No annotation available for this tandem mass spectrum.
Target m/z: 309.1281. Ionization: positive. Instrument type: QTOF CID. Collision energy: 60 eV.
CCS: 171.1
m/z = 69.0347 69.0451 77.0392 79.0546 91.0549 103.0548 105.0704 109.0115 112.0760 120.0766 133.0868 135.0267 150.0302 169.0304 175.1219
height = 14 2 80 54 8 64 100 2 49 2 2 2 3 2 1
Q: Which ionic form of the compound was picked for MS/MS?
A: [M+H]+
Q: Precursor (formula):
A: C15H21N2O3S+
Q: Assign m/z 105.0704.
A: C8H9+
Q: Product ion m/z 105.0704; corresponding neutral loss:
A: C7H12N2O3S
Q: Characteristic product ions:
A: 91.0549 = benzyl/tropylium; 77.0392 = phenyl
Q: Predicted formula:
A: C15H20N2O3S
Q: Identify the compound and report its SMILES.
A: c1cccc(CC)c1S(=O)(=O)N1CCN(C(=O)C2CC2)C1
